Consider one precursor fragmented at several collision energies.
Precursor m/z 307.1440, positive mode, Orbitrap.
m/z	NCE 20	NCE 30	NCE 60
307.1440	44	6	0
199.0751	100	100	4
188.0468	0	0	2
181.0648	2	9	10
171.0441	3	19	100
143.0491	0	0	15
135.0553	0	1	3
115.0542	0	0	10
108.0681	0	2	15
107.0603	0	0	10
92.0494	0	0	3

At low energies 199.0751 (C13H11O2+) dominates the spectrum; 171.0441 (C11H7O2+) does so at high energies.
Determine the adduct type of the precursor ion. [M+H]+. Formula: C19H18N2O2. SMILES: CCOc1ccc2ccccc2c1C(=O)NCc1cccnc1.
